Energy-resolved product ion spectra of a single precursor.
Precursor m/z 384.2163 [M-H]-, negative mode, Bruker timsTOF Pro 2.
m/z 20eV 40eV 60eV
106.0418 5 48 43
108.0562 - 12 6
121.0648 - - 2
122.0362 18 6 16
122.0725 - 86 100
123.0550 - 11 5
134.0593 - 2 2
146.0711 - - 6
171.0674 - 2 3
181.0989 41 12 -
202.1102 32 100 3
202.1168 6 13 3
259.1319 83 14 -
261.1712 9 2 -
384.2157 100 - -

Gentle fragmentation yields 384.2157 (C19H26N7O2-) as the main ion, while stronger fragmentation makes 122.0725 (C6H8N3-) the main ion.
formula: C19H27N7O2
smiles: n1c(C)cc(C)nc1-n1nc(C)cc1NC(=O)CNC1CCCCC1C(N)=O
